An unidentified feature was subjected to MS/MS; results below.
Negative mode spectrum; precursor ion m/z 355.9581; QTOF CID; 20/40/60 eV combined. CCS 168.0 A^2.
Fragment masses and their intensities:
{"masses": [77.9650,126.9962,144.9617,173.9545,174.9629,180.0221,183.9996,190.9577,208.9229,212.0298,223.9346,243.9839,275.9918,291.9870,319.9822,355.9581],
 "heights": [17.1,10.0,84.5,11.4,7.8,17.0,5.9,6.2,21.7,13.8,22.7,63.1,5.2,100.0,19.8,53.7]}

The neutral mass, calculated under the [M-H]- assumption, is 355.9581 + 1.0073 = 356.9654 Da.
With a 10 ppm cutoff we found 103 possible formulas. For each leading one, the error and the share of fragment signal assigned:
C9H9ClFN3O5S2 -0.7 ppm, 100%
C10H13ClNO5PS2 -2.1 ppm, 100%
C11H13Cl2NO4S2 -2.6 ppm, 100%
C11H10Cl2FNO5S +3.6 ppm, 100%
Coverage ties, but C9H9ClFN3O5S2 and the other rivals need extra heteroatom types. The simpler C11H13Cl2NO4S2 is right (-2.6 ppm; RDBE 5).
Formulas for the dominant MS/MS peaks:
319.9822 C11H11ClNO4S2-, loss of hydrogen chloride (ClH)
291.9870 C10H11ClNO3S2-, loss of CHClO
275.9918 C10H11ClNO2S2-, loss of CHClO2
243.9839 C9H7ClNO3S-, loss of C2H5ClOS
223.9346 C6H4Cl2NO2S-, loss of C5H8O2S
208.9229 C6H3Cl2O2S-, loss of C5H9NO2S
174.9629 C6H4ClO2S-, loss of C5H8ClNO2S
144.9617 C6H3Cl2-, loss of C5H9NO4S2
77.9650 NO2S-, loss of C11H12Cl2O2S
These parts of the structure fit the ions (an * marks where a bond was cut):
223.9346 *NS(=O)(=O)c1c(Cl)cccc1Cl
208.9229 *S(=O)(=O)c1c(Cl)cccc1Cl
144.9617 *c1c(Cl)cccc1Cl
77.9650 *NS(*)(=O)=O
Everything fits 2-(2,6-dichlorobenzenesulfonamido)-4-(methylsulfanyl)butanoic acid, C11H13Cl2NO4S2, SMILES CSCCC(NS(=O)(=O)c1c(Cl)cccc1Cl)C(=O)O.
